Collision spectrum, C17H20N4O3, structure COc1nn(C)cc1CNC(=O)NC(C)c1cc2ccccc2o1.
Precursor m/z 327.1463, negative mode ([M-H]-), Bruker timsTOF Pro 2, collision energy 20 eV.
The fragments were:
96.0334 6
160.0767 7
186.0559 2
221.1046 100
327.1460 23
CCS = 177.4
